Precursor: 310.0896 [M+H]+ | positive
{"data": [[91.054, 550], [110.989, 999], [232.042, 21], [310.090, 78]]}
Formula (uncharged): C18H15NO2S. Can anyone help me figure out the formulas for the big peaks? 110.989 C5H3OS+, 91.054 C7H7+. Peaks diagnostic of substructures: 91.054 = benzyl/tropylium. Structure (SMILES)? O=C(Nc1ccccc1OCc1ccccc1)c1cccs1. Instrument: Orbitrap ID-X. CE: NCE 20%.
